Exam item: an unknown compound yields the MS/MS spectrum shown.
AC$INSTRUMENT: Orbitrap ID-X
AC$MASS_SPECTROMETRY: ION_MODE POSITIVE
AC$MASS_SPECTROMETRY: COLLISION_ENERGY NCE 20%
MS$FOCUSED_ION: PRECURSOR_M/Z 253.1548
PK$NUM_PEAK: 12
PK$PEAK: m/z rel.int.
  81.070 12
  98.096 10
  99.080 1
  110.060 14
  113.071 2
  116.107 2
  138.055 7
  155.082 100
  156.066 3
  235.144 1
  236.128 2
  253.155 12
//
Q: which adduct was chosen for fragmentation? [M+H]+. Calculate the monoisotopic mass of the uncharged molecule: 252.1474. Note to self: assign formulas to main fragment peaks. 155.082 C7H11N2O2+; 138.055 C7H8NO2+; 110.060 C6H8NO+; 98.096 C6H12N+; 81.070 C6H9+. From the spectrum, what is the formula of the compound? C13H20N2O3. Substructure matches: amide, alcohol. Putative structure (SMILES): Cc1noc(C)c1CC(=O)NC1(CO)CCCC1.
